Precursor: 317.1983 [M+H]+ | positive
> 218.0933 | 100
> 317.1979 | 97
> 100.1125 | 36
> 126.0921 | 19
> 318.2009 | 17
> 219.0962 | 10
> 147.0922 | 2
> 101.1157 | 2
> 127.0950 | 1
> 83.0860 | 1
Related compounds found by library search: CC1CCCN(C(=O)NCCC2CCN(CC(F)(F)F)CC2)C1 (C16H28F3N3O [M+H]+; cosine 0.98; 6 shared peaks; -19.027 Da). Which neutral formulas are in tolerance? C15H29N2O3P (-1.8 ppm), C9H26ClFN8O (+2.6 ppm), C17H24N4O2 (+3.5 ppm), C12H22F2N8 (-8.0 ppm); 19 CHNOPSFCl formulas within 10 ppm. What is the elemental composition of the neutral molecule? C17H24N4O2. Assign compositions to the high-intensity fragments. 218.0933 C11H12N3O2+; 126.0921 C7H12NO+; 100.1125 C6H14N+. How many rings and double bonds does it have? 8. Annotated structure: CCC1CCN(C(=O)NC2CCCN(c3cccnc3)C2=O)C1. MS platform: Bruker timsTOF Pro 2. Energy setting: 20 eV. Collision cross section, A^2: 182.0.
